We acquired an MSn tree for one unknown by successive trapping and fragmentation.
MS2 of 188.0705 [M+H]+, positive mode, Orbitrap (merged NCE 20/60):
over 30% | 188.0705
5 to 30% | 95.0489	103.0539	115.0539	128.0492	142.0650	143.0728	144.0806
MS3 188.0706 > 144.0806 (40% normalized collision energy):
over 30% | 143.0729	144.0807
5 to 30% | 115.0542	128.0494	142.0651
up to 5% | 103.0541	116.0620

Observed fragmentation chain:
C11H10NO2+ -(CO2)-> C10H10N+
{"formula": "C11H9NO2", "smiles": "Cc1ccc2cc(C(=O)O)ccc2n1"}
